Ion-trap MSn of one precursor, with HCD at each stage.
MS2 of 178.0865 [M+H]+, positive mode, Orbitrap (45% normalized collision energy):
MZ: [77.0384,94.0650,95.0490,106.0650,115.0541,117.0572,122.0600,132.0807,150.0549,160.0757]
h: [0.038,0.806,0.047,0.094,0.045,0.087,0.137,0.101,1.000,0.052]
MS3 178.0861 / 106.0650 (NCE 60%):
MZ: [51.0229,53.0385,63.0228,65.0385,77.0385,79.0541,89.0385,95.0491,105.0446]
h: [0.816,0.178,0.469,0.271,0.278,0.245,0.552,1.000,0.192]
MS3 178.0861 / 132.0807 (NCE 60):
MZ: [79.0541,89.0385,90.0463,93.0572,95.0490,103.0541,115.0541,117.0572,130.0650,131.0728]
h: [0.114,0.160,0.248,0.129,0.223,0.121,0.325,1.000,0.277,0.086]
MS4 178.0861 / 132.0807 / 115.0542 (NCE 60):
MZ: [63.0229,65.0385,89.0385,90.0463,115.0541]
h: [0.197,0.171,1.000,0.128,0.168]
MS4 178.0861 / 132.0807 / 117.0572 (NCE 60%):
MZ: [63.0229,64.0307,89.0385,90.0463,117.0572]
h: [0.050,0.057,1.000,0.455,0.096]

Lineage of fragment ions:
C10H12NO2+, minus C3H4O2 gives C7H8N+
C10H12NO2+, minus CH2O2 gives C9H10N+, minus H3N gives C9H7+
C10H12NO2+, minus CH2O2 gives C9H10N+, minus CH3 gives C8H7N+
Question: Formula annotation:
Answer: C10H11NO2
Question: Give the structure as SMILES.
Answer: c1ccc2c(c1C(=O)O)CCCN2
Question: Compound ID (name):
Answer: 1,2,3,4-tetrahydroquinoline-5-carboxylic acid
